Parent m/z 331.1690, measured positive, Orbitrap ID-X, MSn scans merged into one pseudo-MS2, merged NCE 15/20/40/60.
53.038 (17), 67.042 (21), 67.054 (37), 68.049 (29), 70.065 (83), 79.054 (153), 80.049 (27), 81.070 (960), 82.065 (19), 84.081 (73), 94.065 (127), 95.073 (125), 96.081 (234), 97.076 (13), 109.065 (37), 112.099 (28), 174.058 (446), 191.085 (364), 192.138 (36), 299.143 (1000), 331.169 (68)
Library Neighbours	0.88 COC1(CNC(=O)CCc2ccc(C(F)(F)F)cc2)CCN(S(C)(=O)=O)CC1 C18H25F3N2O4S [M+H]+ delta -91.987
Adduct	[M+H]+
Candidate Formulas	C23H22O2 (-0.8 ppm), C15H26N2O4S (+1.2 ppm), C18H25F3S (-3.6 ppm); 23 CHNOPSFCl formulas within 5 ppm
Formula	C15H26N2O4S
Neutral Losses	CH4O (methanol) to 299.143
Smiles	C(NC(=O)C1CC=CCC1)C1(OC)CCN(S(C)(=O)=O)CC1
